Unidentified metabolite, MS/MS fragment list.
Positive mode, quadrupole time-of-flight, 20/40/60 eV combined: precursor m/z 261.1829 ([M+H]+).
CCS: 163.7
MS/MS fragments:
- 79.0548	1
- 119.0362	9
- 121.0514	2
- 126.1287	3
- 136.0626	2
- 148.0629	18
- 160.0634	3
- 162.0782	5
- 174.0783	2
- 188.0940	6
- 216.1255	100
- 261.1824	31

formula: C13H20N6
smiles: CN(C)CC1CCN(c2ncnc3[nH]ncc23)CC1
